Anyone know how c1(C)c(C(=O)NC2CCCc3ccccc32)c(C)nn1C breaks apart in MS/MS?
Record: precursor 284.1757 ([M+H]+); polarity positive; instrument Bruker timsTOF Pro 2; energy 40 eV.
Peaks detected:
70.066 (2, C4H8N+), 91.055 (6, C7H7+), 111.092 (100, C6H11N2+), 131.086 (19, C10H11+), 137.071 (22, C7H9N2O+), 154.098 (29, C7H12N3O+), 284.176 (2, C17H22N3O+)
CCS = 173.3
